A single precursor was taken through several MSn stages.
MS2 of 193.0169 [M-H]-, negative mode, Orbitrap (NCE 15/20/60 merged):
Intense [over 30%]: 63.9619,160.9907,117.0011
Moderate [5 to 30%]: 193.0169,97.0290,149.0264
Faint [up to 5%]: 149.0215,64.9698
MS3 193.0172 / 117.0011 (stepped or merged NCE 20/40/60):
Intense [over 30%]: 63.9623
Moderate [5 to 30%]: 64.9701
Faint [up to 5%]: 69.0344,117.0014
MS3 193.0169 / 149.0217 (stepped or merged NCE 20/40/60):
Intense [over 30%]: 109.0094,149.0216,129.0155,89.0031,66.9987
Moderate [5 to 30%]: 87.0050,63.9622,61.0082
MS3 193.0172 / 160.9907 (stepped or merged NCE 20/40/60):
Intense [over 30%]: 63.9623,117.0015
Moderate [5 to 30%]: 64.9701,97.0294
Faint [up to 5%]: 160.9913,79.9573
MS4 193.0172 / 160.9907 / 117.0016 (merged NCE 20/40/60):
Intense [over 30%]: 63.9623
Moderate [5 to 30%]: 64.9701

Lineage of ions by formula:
C6H9O5S-, minus C2H4O3 gives C4H5O2S-
C6H9O5S-, minus CH4O gives C5H5O4S-, minus CO2 gives C4H5O2S-
1. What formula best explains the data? C6H10O5S
2. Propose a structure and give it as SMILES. C(=O)(O)C1(OC)CCS(=O)(=O)C1
